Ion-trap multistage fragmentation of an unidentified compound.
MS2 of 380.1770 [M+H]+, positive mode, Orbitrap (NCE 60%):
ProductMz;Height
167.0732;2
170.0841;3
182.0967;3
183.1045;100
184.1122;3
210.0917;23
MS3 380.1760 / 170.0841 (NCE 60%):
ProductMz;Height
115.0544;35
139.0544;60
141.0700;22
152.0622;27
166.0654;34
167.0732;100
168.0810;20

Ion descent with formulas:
C25H22N3O+, minus C14H12NO gives C11H10N2+
1. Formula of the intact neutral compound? C25H21N3O
2. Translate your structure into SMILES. c1cc(NC(=O)Cc2ccc(-c3ccnc(C)c3)cc2)ccc1-c1cccnc1
3. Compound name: Wnt-C59
